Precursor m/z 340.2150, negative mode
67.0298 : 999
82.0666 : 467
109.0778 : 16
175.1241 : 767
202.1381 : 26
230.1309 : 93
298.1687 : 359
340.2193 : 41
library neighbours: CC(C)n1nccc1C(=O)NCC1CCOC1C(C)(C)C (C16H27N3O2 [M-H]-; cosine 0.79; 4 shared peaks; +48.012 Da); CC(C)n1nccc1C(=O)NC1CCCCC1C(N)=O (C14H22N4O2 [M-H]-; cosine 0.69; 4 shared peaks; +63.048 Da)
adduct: [M-H]-
candidate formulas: C19H27N5O (+2.1 ppm), C14H27F4N5 (+5.9 ppm), C18H31NO5 (+6.0 ppm), C16H33F2NO2S (+6.7 ppm); 17 CHNOPSFCl formulas within 10 ppm
formula: C19H27N5O
fragments: 298.1687 C16H20N5O-, 230.1309 C13H16N3O-, 175.1241 C11H15N2-, 82.0666 C5H8N-, 67.0298 C3H3N2-
name: N-{[2-(azepan-1-yl)pyridin-4-yl]methyl}-1-(propan-2-yl)-1H-pyrazole-5-carboxamide
smiles: c1c(CNC(=O)c2ccnn2C(C)C)ccnc1N1CCCCCC1
instrument: Bruker timsTOF Pro 2
collision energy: 40 eV
ccs: 190.7
